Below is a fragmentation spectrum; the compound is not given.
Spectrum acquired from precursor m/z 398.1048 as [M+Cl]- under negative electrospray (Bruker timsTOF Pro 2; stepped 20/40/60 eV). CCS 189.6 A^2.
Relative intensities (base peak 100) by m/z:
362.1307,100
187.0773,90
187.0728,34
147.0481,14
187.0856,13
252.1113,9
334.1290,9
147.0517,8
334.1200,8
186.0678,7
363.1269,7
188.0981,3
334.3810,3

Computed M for [M+Cl]-: 398.1048 - 34.9694 = 363.1354
Of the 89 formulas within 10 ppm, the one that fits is C16H21N5O3S (-3.1 ppm, RDBE 9).
Reading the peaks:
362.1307 C16H20N5O3S-, loss of hydrogen chloride (ClH)
147.0481 C6H11O2S-, loss of C10H10ClN5O
Substructure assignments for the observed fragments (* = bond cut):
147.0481 *S(=O)(=O)C1CCCCC1
The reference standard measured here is N-{3-[(cyclohexanesulfonyl)methyl]phenyl}-2-(1H-1,2,3,4-tetrazol-1-yl)acetamide, C16H21N5O3S, C1(S(=O)(=O)Cc2cccc(NC(=O)Cn3cnnn3)c2)CCCCC1.
